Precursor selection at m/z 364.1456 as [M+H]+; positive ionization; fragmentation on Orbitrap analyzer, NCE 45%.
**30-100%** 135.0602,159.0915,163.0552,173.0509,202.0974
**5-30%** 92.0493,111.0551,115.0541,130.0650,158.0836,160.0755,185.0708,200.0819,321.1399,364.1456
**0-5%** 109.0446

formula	C21H18FN3O2
smiles	Cc1ccnc(Oc2ccc(NC(=O)C3CC3c3ccc(F)cc3)cc2)n1
